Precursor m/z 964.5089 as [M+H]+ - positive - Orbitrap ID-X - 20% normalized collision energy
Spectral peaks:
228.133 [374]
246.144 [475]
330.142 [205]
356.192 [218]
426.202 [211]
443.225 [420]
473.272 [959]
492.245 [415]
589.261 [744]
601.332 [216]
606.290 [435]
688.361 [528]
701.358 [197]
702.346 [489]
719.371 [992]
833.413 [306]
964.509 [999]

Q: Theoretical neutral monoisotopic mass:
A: 963.5025
Q: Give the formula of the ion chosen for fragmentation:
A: C43H70N11O14+
Q: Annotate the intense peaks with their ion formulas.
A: 702.346 C33H48N7O10+; 589.261 C27H37N6O9+; 473.272 C20H37N6O7+
Q: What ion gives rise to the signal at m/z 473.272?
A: C20H37N6O7+
Q: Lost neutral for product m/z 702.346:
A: C10H22N4O4
Q: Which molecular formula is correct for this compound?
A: C43H69N11O14
Q: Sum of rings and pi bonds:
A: 15
Q: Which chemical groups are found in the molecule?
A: carboxylic acid; amide; phenol; alcohol; primary amine; benzene ring
Q: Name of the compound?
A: Carcinoembryonic Antigen CEA
Q: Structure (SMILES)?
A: CC(C)CC(NC(=O)C(CC(N)=O)NC(=O)C(CC(C)C)NC(=O)C(CC(N)=O)NC(=O)C(C)NC(=O)CNC(=O)C(CO)NC(=O)C(CC(C)C)NC(=O)C(N)Cc1ccc(O)cc1)C(=O)O
